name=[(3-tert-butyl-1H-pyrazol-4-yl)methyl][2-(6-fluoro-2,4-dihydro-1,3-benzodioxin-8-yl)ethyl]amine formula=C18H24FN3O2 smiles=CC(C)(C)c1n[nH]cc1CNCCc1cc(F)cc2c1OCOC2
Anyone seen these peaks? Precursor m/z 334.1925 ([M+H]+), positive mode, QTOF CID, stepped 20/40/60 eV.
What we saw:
peakList = [(198.093, 4, "C10H13FNO2+"), (168.082, 6, "C9H11FNO+"), (151.056, 9, "C9H8FO+"), (137.108, 100, "C8H13N2+"), (122.084, 36, "C7H10N2+"), (95.061, 16, "C5H7N2+"), (83.061, 4, "C4H7N2+")]
Collision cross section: 178.3
